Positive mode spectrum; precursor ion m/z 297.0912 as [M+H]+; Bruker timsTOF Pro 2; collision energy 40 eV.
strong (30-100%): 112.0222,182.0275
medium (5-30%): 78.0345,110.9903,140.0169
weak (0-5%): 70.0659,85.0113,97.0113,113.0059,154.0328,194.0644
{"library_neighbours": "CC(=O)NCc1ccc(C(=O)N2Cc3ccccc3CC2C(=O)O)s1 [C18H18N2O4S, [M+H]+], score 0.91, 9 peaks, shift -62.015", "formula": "C13H16N2O4S", "fragments": "182.0275 C8H8NO2S+; 154.0328 C7H8NOS+; 140.0169 C6H6NOS+; 112.0222 C5H6NS+; 110.9903 C5H3OS+; 78.0345 C5H4N+", "smiles": "CC(=O)NCc1ccc(C(=O)N2CCCC2C(=O)O)s1", "name": "(2R)-1-[5-(acetamidomethyl)thiophene-2-carbonyl]pyrrolidine-2-carboxylic acid"}
